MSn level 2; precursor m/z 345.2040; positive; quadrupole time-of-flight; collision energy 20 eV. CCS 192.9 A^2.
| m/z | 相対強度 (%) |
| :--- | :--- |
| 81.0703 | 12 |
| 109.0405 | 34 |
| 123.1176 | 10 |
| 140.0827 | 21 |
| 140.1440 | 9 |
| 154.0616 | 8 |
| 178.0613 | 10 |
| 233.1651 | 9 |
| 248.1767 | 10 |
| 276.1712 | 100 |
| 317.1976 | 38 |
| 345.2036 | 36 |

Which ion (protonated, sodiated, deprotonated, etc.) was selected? [M+H]+. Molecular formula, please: C17H24N6O2. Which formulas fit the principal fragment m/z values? 140.1440 C9H18N+, 123.1176 C9H15+, 109.0405 C5H5N2O+, 81.0703 C6H9+. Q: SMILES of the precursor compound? n1(Cc2nnc(C)o2)nnc(C(=O)NCCC2CC3CCC2C3)c1C.
